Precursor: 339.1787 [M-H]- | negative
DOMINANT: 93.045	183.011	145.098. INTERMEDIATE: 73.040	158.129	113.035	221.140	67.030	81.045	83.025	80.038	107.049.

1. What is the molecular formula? C14H24N6O4
2. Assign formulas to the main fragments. 158.129 C7H16N3O-; 145.098 C6H13N2O2-; 113.035 C4H5N2O2-; 93.045 C5H5N2-; 73.040 C2H5N2O-
3. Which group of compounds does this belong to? Amino acids, peptides, and analogues
4. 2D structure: NCCCCC(NC(=O)C(Cc1cnc[nH]1)NC(=O)CN)C(=O)O
5. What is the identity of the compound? Glycylhistidyllysine
6. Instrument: Orbitrap ID-X
7. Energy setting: 60% (normalized)
